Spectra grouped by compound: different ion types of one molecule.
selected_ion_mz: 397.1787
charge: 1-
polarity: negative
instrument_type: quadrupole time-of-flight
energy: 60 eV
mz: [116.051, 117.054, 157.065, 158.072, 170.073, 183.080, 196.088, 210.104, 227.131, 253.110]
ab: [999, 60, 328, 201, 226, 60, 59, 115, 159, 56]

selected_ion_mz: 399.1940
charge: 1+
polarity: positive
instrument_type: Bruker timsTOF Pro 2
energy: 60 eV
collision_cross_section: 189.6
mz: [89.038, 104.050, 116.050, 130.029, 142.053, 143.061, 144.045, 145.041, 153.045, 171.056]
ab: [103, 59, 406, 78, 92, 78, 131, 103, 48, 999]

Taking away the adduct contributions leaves 398.1860 from 397.1787 as [M-H]-, 398.1867 from 399.1940 as [M+H]+.
1. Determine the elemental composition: C23H22N6O
2. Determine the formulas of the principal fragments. from the [M+H]+ precursor, 171.056 C10H7N2O+; 153.045 C10H5N2+; 145.041 C8H5N2O+; 143.061 C9H7N2+; 142.053 C9H6N2+
3. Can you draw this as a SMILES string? O=C(c1ccnn1-c1ccccc1)N1CCCC(c2n[nH]c(-c3ccccc3)n2)C1
